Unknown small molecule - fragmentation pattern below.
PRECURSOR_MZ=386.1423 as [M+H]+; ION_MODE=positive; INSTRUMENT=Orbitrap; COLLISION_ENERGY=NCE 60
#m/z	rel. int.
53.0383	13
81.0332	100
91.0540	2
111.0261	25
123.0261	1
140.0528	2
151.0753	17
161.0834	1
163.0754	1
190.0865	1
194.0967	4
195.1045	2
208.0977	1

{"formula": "C21H23NO4S", "smiles": "COc1ccc(CC(=O)N(CCc2cccs2)Cc2ccco2)cc1OC"}
